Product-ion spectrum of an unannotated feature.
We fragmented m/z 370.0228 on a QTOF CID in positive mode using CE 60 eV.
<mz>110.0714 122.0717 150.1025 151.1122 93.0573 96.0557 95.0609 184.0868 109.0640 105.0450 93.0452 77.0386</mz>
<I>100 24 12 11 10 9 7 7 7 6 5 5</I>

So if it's [M+H]+, the molecule itself is 370.0228 - 1.0073 = 369.0155 Da.
Elemental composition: C14H16BrN3O2S, +2.3 ppm, RDBE 8.
What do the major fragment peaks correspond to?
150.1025 C8H12N3+, loss of C6H5BrO2S
122.0717 C6H8N3+, loss of C8H9BrO2S
110.0714 C5H8N3+, loss of C9H9BrO2S
96.0557 C4H6N3+, loss of C10H11BrO2S
93.0573 C6H7N+, loss of C8H10BrN2O2S
These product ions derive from O=S(=O)(Nc1cc(C2CCCC2)[nH]n1)c1ccccc1Br, molecular formula C14H16BrN3O2S.
